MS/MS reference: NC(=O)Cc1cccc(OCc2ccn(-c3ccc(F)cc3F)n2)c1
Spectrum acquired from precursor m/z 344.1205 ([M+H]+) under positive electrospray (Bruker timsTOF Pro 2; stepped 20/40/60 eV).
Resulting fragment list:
**MAJOR [over 30%]** 193.058 [C10H7F2N2+]
**MODERATE [5 to 30%]** 140.031, 153.039, 166.047, 299.100 [C17H13F2N2O+], 327.094 [C18H13F2N2O2+]
**MINOR [up to 5%]** 146.041, 173.052
CCS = 170.8
